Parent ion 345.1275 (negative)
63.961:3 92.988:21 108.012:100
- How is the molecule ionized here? [M-H]-
- Possible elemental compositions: C18H22N2O3S (-1.0 ppm), C10H24ClFN6O2S (-1.8 ppm), C15H24Cl2N4O (+6.0 ppm); 80 CHNOPSFCl formulas within 10 ppm
- Which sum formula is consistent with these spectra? C18H22N2O3S
- Which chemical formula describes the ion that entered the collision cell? C18H21N2O3S-
- Product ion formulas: 108.012 C2H6NO2S-, 92.988 CH3NO2S-
- SMILES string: CNS(=O)(=O)CC(=O)N1CCCC1Cc1ccc2ccccc2c1
- Exam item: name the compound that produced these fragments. N-methyl-2-{2-[(naphthalen-2-yl)methyl]pyrrolidin-1-yl}-2-oxoethane-1-sulfonamide
- Instrument: Bruker timsTOF Pro 2
- Energy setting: 40 eV
- CCS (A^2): 180.2
